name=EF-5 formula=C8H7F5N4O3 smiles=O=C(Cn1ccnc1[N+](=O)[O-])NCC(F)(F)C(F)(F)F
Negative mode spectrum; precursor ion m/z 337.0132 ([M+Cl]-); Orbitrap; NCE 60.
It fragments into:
+++ (above 30% of base peak)	45.993, 96.020, 112.015
++ (5-30%)	82.017, 186.028
+ (below 5%)	44.998, 106.041, 194.017
